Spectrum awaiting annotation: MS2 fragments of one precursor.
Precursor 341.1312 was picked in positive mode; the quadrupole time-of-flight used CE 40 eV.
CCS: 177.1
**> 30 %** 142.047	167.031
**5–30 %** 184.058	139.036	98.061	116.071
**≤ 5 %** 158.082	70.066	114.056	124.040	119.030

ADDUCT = [M+H]+
FORMULA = C16H18F2N2O4
SMILES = OC(=O)C1CCN(C(=O)CC(NC(C)=O)c2c(F)cccc2F)C1
